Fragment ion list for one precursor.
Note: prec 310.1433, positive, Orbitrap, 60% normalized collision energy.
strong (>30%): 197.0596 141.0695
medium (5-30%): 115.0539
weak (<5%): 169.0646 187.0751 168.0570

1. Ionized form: [M+H]+
2. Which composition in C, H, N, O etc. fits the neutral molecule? C19H19NO3
3. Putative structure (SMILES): O=C(c1ccc(Oc2ccccc2)cc1)N1C2CCC1COC2
